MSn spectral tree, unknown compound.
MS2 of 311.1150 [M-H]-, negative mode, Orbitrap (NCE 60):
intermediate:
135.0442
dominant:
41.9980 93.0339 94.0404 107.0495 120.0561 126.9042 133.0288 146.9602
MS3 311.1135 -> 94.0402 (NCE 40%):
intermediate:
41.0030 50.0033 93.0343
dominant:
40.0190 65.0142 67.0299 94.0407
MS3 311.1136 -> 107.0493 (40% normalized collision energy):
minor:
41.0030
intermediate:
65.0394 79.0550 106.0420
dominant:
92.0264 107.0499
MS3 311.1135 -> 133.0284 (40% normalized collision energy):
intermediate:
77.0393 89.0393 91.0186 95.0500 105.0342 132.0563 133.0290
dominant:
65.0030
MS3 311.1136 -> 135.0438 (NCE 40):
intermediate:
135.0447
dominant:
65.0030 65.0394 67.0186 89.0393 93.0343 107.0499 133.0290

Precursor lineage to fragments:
C16H15N4O3- -(C12H11NO3)-> C4H4N3-
C16H15N4O3- -(C9H8N4O2)-> C7H7O-
{"formula": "C16H16N4O3", "smiles": "C1C(Nc2ccncn2)CN1C(=O)Cc1ccc2c(c1)OCO2", "name": "2-(2H-1,3-benzodioxol-5-yl)-1-{3-[(pyrimidin-4-yl)amino]azetidin-1-yl}ethan-1-one"}
